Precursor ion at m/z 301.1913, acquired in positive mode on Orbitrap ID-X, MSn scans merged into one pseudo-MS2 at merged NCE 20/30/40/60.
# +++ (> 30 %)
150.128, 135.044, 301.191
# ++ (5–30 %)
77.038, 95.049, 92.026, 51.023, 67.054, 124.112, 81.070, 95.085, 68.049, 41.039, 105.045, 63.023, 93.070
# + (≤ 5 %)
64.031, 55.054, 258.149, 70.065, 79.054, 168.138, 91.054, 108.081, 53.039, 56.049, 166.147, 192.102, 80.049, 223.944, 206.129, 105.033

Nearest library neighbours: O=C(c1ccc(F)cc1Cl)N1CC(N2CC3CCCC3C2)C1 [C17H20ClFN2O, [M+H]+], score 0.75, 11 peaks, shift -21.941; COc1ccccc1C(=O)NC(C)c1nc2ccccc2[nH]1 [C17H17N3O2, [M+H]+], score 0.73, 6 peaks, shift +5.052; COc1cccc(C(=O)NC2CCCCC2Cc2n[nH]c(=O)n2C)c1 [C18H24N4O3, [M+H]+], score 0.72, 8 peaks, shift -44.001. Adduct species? [M+H]+. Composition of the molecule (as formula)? C18H24N2O2. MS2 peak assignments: 150.128 C10H16N+, 135.044 C8H7O2+, 124.112 C8H14N+, 95.049 C6H7O+, 92.026 C6H4O+, 77.038 C6H5+, 67.054 C5H7+, 51.023 C4H3+. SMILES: O(C)c1ccccc1C(=O)N1CC(N2CC3CCCC3C2)C1.
